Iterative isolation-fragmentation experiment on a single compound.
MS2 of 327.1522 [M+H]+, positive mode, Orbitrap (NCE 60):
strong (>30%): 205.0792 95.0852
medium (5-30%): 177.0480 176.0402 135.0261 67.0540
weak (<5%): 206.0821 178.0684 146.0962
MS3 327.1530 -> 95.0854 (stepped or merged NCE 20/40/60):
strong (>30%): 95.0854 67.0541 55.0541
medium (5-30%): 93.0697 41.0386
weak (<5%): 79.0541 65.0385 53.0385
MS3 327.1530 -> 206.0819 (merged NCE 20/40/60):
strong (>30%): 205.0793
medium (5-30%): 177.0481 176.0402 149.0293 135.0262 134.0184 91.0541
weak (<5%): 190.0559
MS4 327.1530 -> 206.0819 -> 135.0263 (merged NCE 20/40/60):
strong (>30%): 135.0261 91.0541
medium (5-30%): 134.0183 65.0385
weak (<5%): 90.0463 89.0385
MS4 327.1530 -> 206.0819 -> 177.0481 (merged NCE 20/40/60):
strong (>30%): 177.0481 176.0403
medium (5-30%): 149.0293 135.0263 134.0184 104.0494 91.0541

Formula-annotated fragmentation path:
C19H23N2OS+ -(C12H12N2OS)-> C7H11+
formula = C19H22N2OS
smiles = CCc1ccc(-c2csc(NC(=O)C3CC4CCC3C4)n2)cc1
